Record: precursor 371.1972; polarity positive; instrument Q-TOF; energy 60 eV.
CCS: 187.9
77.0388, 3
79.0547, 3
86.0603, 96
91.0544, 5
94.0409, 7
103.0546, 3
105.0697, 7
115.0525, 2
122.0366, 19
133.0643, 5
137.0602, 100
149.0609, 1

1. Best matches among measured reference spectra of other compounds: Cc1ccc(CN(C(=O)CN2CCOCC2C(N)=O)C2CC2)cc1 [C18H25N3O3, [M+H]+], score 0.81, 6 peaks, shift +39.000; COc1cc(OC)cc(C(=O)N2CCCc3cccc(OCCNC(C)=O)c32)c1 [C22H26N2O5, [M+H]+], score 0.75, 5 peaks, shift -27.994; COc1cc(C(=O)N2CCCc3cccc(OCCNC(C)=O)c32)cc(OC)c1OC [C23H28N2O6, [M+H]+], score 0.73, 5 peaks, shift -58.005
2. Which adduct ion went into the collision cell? [M+H]+
3. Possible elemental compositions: C21H26N2O4 (+1.8 ppm), C13H31ClN6O2S (-5.0 ppm), C16H24F2N6O2 (-8.0 ppm); 62 CHNOPSFCl formulas within 10 ppm
4. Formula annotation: C21H26N2O4
5. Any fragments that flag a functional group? 91.0544 = benzyl/tropylium, 77.0388 = phenyl
6. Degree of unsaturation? 10
7. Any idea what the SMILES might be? c1ccc2c(c1)CC(O)C2NCc1ccc(OCC(=O)NCC)c(OC)c1
8. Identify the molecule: N-ethyl-2-[4-({[(1R,2S)-2-hydroxy-2,3-dihydro-1H-inden-1-yl]amino}methyl)-2-methoxyphenoxy]acetamide
